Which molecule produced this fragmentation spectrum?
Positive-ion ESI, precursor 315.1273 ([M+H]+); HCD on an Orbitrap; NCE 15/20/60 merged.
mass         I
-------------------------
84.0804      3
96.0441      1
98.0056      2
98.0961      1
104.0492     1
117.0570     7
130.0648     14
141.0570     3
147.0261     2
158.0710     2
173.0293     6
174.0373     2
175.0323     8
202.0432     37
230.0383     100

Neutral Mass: 314.1201
Precursor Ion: C16H19N4OS+
Fragments: 230.0383 C11H8N3OS+, 202.0432 C10H8N3S+, 84.0804 C5H10N+
Neutral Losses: C5H11N (piperidine) to 230.0383
Diagnostic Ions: 84.0804 = tetrahydropyridinium (piperidine type)
Formula: C16H18N4OS
Rdbe: 10
Groups: amide, thioether, pyridine, piperidine
Smiles: O=C(CSc1ccc(-c2ccccn2)nn1)N1CCCCC1
